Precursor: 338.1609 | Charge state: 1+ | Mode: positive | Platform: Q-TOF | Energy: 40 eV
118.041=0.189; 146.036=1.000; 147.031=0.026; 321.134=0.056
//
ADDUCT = [M+H]+
NEUTRAL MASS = 337.1539
PRECURSOR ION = C18H20N5O2+
FRAGMENTS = 321.134 C18H17N4O2+, 146.036 C7H4N3O+, 118.041 C6H4N3+
NEUTRAL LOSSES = H3N (ammonia) to 321.134
FORMULA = C18H19N5O2
RDBE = 12
GROUPS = amide, benzene ring, pyrazole, pyrimidine
SMILES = CCc1ccc(CC)c(NC(=O)c2ccnc3c(C(N)=O)cnn23)c1
